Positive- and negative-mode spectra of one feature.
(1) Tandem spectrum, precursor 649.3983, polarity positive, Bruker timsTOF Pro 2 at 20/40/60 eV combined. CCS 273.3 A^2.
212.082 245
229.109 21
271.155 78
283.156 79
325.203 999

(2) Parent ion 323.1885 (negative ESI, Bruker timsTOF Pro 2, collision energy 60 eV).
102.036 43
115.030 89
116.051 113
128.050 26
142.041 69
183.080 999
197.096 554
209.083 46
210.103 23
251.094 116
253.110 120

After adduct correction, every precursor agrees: 324.1955 from 649.3983 as [2M+H]+, 324.1958 from 323.1885 as [M-H]-.
1. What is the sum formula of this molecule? C19H24N4O
2. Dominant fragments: from the [2M+H]+ precursor, 325.203 C19H25N4O+, 283.156 C16H19N4O+, 271.155 C15H19N4O+, 212.082 C12H10N3O+
3. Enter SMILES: CC(C)N(C(=O)c1ccc(-c2nc(C3CC3)n[nH]2)cc1)C1CCC1
4. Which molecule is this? N-cyclobutyl-4-(3-cyclopropyl-1H-1,2,4-triazol-5-yl)-N-(propan-2-yl)benzamide
